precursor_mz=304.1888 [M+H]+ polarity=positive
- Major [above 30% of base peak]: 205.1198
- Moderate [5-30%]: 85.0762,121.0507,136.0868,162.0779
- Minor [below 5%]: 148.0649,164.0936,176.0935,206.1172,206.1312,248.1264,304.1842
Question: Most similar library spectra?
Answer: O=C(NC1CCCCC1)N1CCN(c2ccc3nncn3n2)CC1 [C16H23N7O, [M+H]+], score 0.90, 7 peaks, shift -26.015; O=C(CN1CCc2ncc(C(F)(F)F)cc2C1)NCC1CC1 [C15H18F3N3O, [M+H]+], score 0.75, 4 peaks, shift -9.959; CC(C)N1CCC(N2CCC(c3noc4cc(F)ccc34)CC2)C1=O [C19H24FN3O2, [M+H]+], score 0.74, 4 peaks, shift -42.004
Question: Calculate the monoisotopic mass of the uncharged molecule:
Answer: 303.1808
Question: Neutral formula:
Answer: C14H21N7O
Question: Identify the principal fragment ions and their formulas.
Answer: 205.1198 C9H13N6+, 162.0779 C7H8N5+, 136.0868 C7H10N3+, 121.0507 C5H5N4+, 85.0762 C4H9N2+
Question: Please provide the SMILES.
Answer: CC(C)(C)NC(=O)N1CCN(c2ccc3nncn3n2)CC1
Question: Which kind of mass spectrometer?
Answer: Bruker timsTOF Pro 2
Question: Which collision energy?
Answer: 40 eV
Question: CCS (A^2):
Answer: 171.5
